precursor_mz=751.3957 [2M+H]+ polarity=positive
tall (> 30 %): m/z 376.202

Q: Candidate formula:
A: C23H25N3O2
Q: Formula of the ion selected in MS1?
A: C46H51N6O4+
Q: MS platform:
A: Bruker timsTOF Pro 2
Q: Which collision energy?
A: 40 eV
Q: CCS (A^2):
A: 288.6
